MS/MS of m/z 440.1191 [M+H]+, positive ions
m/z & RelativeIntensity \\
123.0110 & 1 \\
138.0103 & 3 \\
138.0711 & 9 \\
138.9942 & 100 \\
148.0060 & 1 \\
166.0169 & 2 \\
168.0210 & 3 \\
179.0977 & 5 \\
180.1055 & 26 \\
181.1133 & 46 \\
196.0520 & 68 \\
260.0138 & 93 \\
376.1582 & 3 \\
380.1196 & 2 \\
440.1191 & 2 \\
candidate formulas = C12H19ClFN9O6 (-2.9 ppm), C13H31ClN3O5PS2 (-3.0 ppm), C20H23ClFN3O3S (-3.3 ppm); 130 CHNOPSFCl formulas within 5 ppm
formula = C20H23ClFN3O3S
precursor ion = C20H24ClFN3O3S+
smiles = O=C(NCCCS(=O)(=O)N1CCN(c2ccc(F)cc2)CC1)c1ccc(Cl)cc1
instrument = Orbitrap ID-X
collision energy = NCE 30%
